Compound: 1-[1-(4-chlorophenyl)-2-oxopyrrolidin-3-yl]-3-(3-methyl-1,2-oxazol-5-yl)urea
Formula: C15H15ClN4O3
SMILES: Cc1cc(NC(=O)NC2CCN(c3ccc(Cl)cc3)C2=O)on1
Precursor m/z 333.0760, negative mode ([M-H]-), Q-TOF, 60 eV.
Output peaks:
(65.016, 0.07) (97.042, 0.51) (110.027, 0.19) (111.019, 0.11) (126.012, 1.00) (134.028, 0.05) (135.020, 0.04) (152.026, 0.07)
